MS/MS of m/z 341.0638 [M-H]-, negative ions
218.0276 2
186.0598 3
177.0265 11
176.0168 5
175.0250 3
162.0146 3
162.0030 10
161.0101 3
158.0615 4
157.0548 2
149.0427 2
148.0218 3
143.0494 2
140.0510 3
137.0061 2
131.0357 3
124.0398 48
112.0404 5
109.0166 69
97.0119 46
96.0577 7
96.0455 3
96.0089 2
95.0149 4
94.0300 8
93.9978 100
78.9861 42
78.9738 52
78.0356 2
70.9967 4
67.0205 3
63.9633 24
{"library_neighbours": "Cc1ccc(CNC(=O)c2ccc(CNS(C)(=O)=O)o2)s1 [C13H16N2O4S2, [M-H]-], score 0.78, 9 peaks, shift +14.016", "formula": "C14H18N2O4S2", "smiles": "Cc1ccsc1CN(C)C(=O)c1ccc(CNS(C)(=O)=O)o1", "instrument": "Bruker timsTOF Pro 2", "collision_energy": "60 eV", "ccs": "179.7"}
